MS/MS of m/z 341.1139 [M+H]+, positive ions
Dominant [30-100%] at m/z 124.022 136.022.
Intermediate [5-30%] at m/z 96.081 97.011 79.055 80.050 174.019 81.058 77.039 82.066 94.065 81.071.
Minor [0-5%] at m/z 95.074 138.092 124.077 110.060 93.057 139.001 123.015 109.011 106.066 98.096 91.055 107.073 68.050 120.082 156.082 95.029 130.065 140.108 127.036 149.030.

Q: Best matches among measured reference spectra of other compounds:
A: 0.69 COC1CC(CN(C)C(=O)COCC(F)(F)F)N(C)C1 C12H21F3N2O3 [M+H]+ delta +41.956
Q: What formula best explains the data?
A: C16H18F2N2O2S
Q: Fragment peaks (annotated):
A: 174.019 C7H6F2NS+, 136.022 C7H6NS+, 124.022 C6H6NS+, 96.081 C6H10N+, 95.074 C6H9N+, 94.065 C6H8N+, 82.066 C5H8N+, 81.058 C5H7N+
Q: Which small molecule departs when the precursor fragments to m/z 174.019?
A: C9H13NO2
Q: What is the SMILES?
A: CCC(C(=O)Nc1ccc(SC(F)F)cc1)c1c(C)noc1C
Q: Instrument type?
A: Bruker timsTOF Pro 2
Q: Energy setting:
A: 60 eV
Q: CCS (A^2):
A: 179.8
